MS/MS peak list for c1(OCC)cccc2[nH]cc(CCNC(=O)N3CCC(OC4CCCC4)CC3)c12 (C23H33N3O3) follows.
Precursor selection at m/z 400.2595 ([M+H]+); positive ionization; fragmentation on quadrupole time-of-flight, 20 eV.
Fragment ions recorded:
[84.081,138] "C5H10N+"
[128.072,68] "C6H10NO2+"
[170.155,708] "C10H20NO+"
[188.108,208] "C12H14NO+"
[217.134,24]
[231.114,194] "C13H15N2O2+"
[314.186,85] "C18H24N3O2+"
[400.261,999] "C23H34N3O3+"
CCS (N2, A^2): 198.0
